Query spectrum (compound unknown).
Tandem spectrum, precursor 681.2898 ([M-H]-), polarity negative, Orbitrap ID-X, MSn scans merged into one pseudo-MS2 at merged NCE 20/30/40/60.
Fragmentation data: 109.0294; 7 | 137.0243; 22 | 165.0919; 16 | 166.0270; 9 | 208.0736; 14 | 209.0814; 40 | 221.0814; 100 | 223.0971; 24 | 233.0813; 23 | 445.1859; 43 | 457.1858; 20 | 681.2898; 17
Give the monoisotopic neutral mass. 682.2989. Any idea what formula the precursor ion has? C37H45O12-. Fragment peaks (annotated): 445.1859 C24H29O8-, 221.0814 C12H13O4-, 209.0814 C11H13O4-. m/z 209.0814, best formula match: C11H13O4-. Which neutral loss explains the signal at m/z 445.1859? C13H16O4. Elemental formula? C37H46O12. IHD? 15. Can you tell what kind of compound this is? Diarylheptanoids / Linear diarylheptanoids. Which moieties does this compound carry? ketone; phenol; methoxy; benzene ring. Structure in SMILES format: CCCC(=O)c1c(O)c(Cc2c(O)c(Cc3c(O)c(C)c(OC)c(C(=O)CCC)c3O)c(O)c(C(=O)C(C)CC)c2O)c(O)c(C)c1OC. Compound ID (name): Agrimol B.
